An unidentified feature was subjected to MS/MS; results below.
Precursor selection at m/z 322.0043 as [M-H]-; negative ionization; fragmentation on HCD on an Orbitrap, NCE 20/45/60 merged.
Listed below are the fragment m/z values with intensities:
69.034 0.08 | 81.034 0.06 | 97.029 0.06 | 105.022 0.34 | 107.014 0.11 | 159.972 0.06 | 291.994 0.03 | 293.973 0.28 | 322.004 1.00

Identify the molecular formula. C15H11Cl2NO3
Translate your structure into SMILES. c1c(Cl)cc(Cl)cc1NC(=O)c1ccc2c(c1)OCCO2
